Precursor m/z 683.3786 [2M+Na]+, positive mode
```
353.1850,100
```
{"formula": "C19H26N2O3", "precursor_ion": "C38H52N4NaO6+", "instrument": "Bruker timsTOF Pro 2", "collision_energy": "60 eV", "ccs": "242.7"}
